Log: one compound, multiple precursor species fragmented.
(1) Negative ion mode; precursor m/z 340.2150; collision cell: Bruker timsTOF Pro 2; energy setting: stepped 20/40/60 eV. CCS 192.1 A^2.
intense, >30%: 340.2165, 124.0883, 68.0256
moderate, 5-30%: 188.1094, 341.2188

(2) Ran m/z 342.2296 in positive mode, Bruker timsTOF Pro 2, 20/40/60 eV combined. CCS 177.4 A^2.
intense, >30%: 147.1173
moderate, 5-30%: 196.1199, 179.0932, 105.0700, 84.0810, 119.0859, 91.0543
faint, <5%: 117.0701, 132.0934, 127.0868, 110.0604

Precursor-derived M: 341.2223 from 340.2150 as [M-H]-, 341.2223 from 342.2296 as [M+H]+.
Formula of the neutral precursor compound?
C19H27N5O
Peak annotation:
from the [M-H]- precursor, 188.1094 C12H14NO-, 124.0883 C6H10N3-, 68.0256 C2H2N3-
Proposed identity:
N-{1-[4-(propan-2-yl)phenyl]ethyl}-4-(1H-1,2,4-triazol-1-yl)piperidine-1-carboxamide
Structure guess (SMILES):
C1(n2cncn2)CCN(C(=O)NC(C)c2ccc(C(C)C)cc2)CC1
